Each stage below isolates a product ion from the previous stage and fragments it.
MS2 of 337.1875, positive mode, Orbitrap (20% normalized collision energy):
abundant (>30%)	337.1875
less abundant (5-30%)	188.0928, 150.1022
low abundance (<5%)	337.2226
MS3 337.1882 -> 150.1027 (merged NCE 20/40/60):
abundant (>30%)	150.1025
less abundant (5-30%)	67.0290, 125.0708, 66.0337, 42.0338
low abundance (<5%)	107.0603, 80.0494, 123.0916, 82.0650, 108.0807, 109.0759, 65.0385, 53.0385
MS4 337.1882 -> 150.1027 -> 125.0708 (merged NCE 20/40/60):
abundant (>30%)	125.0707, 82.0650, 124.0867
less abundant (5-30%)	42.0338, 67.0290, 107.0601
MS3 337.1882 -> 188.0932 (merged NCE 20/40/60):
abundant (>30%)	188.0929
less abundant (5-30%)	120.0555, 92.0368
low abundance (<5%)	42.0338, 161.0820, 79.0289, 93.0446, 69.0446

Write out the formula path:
C17H21N8+ -(C9H9N5)-> C8H12N3+
C17H21N8+ -(C8H11N3)-> C9H10N5+
adduct	[M+H]+
formula	C17H20N8
smiles	Cc1cc(C)nc(N2CCN(c3ccc(-n4cccn4)nn3)CC2)n1
